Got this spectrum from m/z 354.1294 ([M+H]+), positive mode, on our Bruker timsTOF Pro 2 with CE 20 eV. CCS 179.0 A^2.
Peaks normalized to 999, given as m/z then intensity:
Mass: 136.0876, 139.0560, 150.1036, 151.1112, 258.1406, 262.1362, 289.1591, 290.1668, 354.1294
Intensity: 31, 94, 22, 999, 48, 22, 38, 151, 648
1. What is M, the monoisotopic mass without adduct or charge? 353.1209
2. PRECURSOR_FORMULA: C16H21FN3O3S+
3. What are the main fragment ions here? 139.0560 C8H8FO+
4. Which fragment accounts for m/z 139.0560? C8H8FO+
5. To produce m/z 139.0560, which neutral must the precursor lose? C8H13N3O2S
6. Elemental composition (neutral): C16H20FN3O3S
7. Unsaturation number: 8
8. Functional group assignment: methoxy; benzene ring; aryl fluoride
9. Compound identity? 3-cyclobutyl-5-{[(3-fluoro-4-methoxyphenyl)methanesulfonyl]methyl}-4-methyl-4H-1,2,4-triazole
10. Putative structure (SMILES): COc1ccc(CS(=O)(=O)Cc2nnc(C3CCC3)n2C)cc1F
